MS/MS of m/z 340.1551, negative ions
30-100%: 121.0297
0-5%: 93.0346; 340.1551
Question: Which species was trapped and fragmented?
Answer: [M-H]-
Question: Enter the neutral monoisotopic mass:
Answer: 341.1627
Question: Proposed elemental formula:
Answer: C20H23NO4
Question: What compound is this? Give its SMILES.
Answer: Cc1cc(C)c(OCC(=O)N2CCOc3cc(O)ccc3C2)c(C)c1
Question: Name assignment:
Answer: 1-(8-hydroxy-2,3,4,5-tetrahydro-1,4-benzoxazepin-4-yl)-2-(2,4,6-trimethylphenoxy)ethan-1-one
Question: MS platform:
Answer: Bruker timsTOF Pro 2
Question: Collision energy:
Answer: stepped 20/40/60 eV
Question: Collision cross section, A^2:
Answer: 186.0
